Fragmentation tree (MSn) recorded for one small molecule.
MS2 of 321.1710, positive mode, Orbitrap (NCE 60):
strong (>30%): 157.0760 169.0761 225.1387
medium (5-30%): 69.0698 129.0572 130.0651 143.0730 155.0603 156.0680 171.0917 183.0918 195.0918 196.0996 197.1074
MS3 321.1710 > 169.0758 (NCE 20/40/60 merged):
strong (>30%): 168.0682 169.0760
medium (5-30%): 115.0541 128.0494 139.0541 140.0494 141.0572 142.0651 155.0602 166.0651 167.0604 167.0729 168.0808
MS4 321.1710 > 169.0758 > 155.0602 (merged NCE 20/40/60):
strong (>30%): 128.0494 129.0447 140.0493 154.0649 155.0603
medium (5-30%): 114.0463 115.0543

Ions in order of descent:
C19H21N4O+ -(C8H12N2O)-> C11H9N2+ -(CH2)-> C10H7N2+
Adduct	[M+H]+
Formula	C19H20N4O
Smiles	c1ccc2c(N3CCC(COc4cnccn4)CC3)ccnc2c1
